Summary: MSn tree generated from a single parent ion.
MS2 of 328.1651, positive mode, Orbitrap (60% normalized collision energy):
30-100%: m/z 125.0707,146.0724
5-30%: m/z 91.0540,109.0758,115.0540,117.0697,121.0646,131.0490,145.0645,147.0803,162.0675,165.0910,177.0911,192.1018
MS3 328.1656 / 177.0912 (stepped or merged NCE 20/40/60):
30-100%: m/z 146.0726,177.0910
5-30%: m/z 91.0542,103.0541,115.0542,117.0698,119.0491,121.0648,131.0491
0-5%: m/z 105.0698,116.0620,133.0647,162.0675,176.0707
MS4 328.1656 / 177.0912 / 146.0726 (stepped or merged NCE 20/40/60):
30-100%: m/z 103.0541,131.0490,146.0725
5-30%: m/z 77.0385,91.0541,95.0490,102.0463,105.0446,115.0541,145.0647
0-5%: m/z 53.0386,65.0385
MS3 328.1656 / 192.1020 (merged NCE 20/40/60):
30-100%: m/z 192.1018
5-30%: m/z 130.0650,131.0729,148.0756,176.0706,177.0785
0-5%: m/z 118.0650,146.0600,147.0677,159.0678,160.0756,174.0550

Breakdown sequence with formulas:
C18H22N3O3+, minus C7H9N3O gives C11H13O2+, minus CH3O gives C10H10O+
C18H22N3O3+, minus C7H8N2O gives C11H14NO2+
- Ion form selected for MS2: [M+H]+
- Give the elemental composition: C18H21N3O3
- Compound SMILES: COc1cc2c(cc1OC)CN(C(=O)c1nc(C)cc(C)n1)CC2
